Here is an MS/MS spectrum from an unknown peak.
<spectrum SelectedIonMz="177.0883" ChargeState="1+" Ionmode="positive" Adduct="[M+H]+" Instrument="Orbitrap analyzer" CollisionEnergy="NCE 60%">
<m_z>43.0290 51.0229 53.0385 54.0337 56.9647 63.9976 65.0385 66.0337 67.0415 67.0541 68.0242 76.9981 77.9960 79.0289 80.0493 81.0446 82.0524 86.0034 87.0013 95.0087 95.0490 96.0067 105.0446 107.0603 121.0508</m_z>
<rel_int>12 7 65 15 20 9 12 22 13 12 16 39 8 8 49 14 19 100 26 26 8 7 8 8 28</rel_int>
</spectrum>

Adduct [M+H]+ -> M = 177.0883 - 1.0073 = 176.0810 Da
There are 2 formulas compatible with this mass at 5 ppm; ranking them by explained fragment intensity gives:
C7H8N6 -0.1 ppm, 56%
C9H11F3 -1.5 ppm, 18%
Checked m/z 82.0524 again - fits C4H6N2+ under C7H8N6, nothing fits under C9H11F3.
Top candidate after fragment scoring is C7H8N6 at -0.1 ppm with RDBE 7.
Main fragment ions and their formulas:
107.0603 C6H7N2+, loss of CH2N4
105.0446 C6H5N2+, loss of CH4N4
82.0524 C4H6N2+, loss of C3H3N4
81.0446 C4H5N2+, loss of C3H4N4
79.0289 C4H3N2+, loss of C3H6N4
Parts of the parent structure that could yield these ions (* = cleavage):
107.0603 *c1n[nH]c2c1CCC2
105.0446 *c1n[nH]c2c1CCC2
Pretty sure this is C1Cc2[nH]nc(-c3nn[nH]n3)c2C1 - formula checks out as C7H8N6.
Compound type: Azoles / Tetrazoles
